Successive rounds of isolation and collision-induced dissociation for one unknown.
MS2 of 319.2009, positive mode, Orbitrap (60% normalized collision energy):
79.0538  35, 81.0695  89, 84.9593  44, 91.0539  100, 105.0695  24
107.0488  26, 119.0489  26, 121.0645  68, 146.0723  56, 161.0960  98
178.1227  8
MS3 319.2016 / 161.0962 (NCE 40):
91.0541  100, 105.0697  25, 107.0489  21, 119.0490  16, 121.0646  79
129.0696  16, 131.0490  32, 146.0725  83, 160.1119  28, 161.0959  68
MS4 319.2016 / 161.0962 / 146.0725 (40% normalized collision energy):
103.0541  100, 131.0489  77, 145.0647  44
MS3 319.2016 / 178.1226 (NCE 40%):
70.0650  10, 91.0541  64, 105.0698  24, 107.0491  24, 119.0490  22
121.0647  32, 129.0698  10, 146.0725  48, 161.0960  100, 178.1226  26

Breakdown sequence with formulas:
C18H27N2O3+, minus C7H14N2O2 gives C11H13O+, minus CH3 gives C10H10O+
C18H27N2O3+, minus C7H11NO2 gives C11H16NO+
{"adduct": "[M+H]+", "formula": "C18H26N2O3", "smiles": "COc1ccccc1C1CCN(C(=O)NC2CCC(O)CC2)C1"}
